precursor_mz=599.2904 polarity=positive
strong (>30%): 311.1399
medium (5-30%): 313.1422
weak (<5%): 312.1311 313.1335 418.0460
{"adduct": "[2M+Na]+", "neutral_mass": "288.1508", "formula": "C13H24N2O3S", "instrument": "Bruker timsTOF Pro 2", "collision_energy": "40 eV", "ccs": "233.5"}
